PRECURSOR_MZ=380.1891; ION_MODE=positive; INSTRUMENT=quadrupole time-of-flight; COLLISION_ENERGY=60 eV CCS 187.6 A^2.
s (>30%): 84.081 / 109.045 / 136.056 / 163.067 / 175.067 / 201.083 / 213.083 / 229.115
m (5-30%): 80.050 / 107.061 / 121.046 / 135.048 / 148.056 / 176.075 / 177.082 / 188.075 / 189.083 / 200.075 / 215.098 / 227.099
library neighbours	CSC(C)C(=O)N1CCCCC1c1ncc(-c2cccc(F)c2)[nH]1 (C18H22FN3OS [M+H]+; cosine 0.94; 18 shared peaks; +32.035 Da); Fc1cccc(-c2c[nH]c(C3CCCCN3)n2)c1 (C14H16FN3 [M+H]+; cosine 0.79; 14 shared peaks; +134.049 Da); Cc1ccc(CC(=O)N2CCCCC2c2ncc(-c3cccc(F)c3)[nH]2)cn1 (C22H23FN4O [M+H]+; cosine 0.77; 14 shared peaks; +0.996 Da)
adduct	[M+H]+
candidate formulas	C18H23F2N5O2 (-0.4 ppm), C12H25N7O7 (+0.7 ppm), C15H27ClF5N3 (+1.2 ppm), C21H22FN5O (+2.6 ppm), C20H26FNO5 (+6.1 ppm); 62 CHNOPSFCl formulas within 10 ppm
formula	C21H22FN5O
fragments	229.115 C14H14FN2+, 201.083 C12H10FN2+, 175.067 C10H8FN2+, 163.067 C9H8FN2+, 84.081 C5H10N+
smiles	c1ccc(F)cc1-c1cnc(C2CCCCN2C(=O)CCc2cncnc2)[nH]1
